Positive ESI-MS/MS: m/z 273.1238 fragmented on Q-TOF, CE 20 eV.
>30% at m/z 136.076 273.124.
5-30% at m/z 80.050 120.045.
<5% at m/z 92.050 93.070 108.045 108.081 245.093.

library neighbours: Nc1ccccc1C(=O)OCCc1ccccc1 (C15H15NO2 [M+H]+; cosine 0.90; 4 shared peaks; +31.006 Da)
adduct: [M+H]+
candidate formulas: C8H22ClN4O2P (-1.3 ppm), C15H16N2O3 (+1.6 ppm), C7H21ClN6OS (-7.7 ppm), C9H21ClN2O5 (+9.6 ppm); 27 CHNOPSFCl formulas within 10 ppm
formula: C15H16N2O3
fragments: 245.093 C13H13N2O3+; 136.076 C8H10NO+; 120.045 C7H6NO+; 108.045 C6H6NO+; 80.050 C5H6N+
neutral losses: C2H4 (ethylene) to 245.093
name: (6-ethoxypyridin-2-yl)methyl 5-methylpyridine-3-carboxylate
smiles: CCOc1cccc(COC(=O)c2cncc(C)c2)n1
